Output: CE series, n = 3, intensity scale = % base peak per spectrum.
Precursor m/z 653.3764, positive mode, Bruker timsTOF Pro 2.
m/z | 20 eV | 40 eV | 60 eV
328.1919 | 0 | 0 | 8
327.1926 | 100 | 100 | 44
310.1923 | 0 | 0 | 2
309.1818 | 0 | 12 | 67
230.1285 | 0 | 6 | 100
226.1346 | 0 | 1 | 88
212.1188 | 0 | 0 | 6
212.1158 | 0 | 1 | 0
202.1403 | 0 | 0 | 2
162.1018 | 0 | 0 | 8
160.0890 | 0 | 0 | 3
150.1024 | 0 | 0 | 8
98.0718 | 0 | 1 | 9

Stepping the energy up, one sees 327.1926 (C17H23N6O+) lose its lead to 230.1285 (C13H16N3O+).
Q: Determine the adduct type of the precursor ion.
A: [2M+H]+
Q: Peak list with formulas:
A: 327.1926 C17H23N6O+, 309.1818 C17H21N6+, 230.1285 C13H16N3O+, 226.1346 C14H16N3+
Q: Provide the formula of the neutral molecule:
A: C17H22N6O
Q: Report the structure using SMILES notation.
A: Cc1cc(C)c(C#N)c(N2CCCC(O)(Cc3nncn3C)C2)n1
